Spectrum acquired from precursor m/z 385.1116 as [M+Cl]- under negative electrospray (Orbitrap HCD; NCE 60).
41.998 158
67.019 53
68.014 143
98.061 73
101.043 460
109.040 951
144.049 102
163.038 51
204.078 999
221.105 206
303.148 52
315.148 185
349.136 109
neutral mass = 350.1413
formula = C16H22N4O3S
fragments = 349.136 C16H21N4O3S-; 315.148 C16H19N4O3-; 221.105 C10H13N4O2-; 204.078 C10H10N3O2-; 41.998 CNO-
diagnostic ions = 41.998 = cyanate
smiles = Cc1nc(C(=O)N2CCC(NC(=O)C3CCCSC3)C2)cc(=O)[nH]1
